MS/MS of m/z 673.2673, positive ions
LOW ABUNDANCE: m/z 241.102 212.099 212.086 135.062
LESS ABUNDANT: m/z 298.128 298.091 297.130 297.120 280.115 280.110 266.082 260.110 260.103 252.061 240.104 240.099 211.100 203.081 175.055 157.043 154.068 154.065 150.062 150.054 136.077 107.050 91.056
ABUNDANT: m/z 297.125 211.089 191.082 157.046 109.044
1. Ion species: [2M+H]+
2. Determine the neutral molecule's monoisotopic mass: 336.1285
3. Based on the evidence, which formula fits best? C17H18F2N2O3
4. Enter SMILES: CNC(=O)c1ccc(OC)c(NCc2ccccc2OC(F)F)c1
5. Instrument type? Bruker timsTOF Pro 2
6. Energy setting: 60 eV
7. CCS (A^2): 242.2
